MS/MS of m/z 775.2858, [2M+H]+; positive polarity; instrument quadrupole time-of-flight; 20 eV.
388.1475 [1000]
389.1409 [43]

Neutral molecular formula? C20H19F2N3O3.
